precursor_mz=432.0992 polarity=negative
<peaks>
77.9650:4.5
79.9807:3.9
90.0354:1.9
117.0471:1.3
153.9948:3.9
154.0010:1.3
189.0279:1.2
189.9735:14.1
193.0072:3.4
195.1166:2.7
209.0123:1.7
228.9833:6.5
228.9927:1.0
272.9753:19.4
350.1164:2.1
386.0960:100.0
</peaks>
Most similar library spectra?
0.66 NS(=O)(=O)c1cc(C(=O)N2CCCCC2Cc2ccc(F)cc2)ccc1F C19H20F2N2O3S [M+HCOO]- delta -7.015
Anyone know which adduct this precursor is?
[M+HCOO]-
Formulas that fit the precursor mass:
C16H22ClN3O4S (-2.5 ppm), C9H22Cl2F3N7S (+6.1 ppm), C11H19ClF5N3O4 (+6.6 ppm), C15H22F4NO2PS (-9.0 ppm); 144 CHNOPSFCl formulas within 10 ppm
Empirical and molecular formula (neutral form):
C16H22ClN3O4S
Q: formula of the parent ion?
C17H23ClN3O6S-
Annotated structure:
Clc1ccc(C(=O)NCC(=O)N(C)C2CCCCC2)cc1S(N)(=O)=O
Instrument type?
Bruker timsTOF Pro 2
Which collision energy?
stepped 20/40/60 eV
CCS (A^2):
192.6
